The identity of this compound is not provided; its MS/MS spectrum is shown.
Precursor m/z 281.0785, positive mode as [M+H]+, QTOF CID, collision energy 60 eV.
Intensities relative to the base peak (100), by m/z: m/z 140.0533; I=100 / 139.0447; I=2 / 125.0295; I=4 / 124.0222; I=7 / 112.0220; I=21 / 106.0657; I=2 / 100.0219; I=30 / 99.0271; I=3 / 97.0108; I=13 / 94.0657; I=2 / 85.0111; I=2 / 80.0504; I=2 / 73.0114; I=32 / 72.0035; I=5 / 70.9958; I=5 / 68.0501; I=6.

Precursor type [M+H]+; M(neutral) = 281.0785 - 1.0073 = 280.0712 Da.
Formula: C13H16N2OS2, +2.9 ppm, RDBE 7 (one of 48 candidates at 10 ppm).
So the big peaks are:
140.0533 C7H10NS+, loss of C6H7NOS
125.0295 C6H7NS+, loss of C7H10NOS
124.0222 C6H6NS+, loss of C7H11NOS
112.0220 C5H6NS+, loss of C8H11NOS
100.0219 C4H6NS+, loss of C9H11NOS
97.0108 C5H5S+, loss of C8H12N2OS
68.0501 C4H6N+, loss of C9H11NOS2
We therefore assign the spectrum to Cc1csc(C(C)(C)NC(=O)Cc2cccs2)n1, a compound of formula C13H16N2OS2.
